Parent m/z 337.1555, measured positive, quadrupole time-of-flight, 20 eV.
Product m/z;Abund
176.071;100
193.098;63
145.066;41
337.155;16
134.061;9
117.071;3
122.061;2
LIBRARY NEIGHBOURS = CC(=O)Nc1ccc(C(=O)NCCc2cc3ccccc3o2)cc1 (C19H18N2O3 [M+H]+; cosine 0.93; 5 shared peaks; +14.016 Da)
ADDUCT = [M+H]+
FORMULA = C20H20N2O3
FRAGMENTS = 193.098 C10H13N2O2+; 176.071 C10H10NO2+; 145.066 C10H9O+; 134.061 C8H8NO+; 117.071 C9H9+
RDBE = 12
GROUPS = amide, benzene ring, furan
SMILES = CC(=O)NCc1ccc(C(=O)NCCc2cc3ccccc3o2)cc1
